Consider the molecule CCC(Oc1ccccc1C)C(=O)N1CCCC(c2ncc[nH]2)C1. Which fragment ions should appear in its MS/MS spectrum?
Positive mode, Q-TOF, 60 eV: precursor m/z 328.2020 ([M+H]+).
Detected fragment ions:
77.0395 (11%), 81.0455 (17%), 82.0531 (11%), 91.0550 (66%), 95.0611 (100%), 123.0922 (47%), 135.0922 (34%), 150.1033 (49%), 152.1188 (24%), 206.1297 (14%)
CCS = 176.8
